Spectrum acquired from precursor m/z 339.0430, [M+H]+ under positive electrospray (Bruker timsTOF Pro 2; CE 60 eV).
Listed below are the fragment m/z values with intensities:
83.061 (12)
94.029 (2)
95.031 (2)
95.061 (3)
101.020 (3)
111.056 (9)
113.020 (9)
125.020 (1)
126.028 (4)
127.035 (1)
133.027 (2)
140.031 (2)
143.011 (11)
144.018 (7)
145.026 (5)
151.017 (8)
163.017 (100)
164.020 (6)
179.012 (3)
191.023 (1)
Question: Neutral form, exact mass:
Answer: 338.0348
Question: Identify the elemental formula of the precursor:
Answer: C12H11F4N2O3S+
Question: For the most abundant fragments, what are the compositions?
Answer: 145.026 C7H4F3+, 144.018 C7H3F3+, 126.028 C7H4F2+, 95.061 C5H7N2+, 83.061 C4H7N2+
Question: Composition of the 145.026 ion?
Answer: C7H4F3+
Question: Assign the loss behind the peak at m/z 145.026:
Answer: C5H7FN2O3S
Question: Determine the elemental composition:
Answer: C12H10F4N2O3S
Question: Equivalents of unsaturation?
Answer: 7
Question: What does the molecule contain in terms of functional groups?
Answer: sulfonamide; benzene ring; trifluoromethyl; aryl fluoride
Question: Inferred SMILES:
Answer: O=S(=O)(NCCc1cnoc1)c1cc(C(F)(F)F)ccc1F
